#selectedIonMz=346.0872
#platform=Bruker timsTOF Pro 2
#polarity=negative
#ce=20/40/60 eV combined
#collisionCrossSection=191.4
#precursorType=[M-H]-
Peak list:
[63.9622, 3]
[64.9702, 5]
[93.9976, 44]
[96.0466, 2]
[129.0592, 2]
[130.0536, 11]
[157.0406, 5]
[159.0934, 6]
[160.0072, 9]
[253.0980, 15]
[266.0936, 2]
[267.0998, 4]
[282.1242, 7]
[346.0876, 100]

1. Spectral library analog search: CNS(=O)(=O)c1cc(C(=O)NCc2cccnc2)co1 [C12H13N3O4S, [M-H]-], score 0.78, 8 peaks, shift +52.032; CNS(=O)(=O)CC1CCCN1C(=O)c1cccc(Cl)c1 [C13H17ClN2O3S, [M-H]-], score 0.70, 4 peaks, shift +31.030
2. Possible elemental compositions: C16H17N3O4S (+1.4 ppm), C19H13F4NO (+3.3 ppm), C10H20Cl2FN5O3 (+5.1 ppm), C12H19ClN5O3P (+8.9 ppm); 85 CHNOPSFCl formulas within 10 ppm
3. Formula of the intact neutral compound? C16H17N3O4S
4. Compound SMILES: c1cc2ccc(NC(=O)c3coc(S(=O)(=O)NC)c3)cc2n1CC
5. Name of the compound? N-(1-ethyl-1H-indol-6-yl)-5-(methylsulfamoyl)furan-3-carboxamide
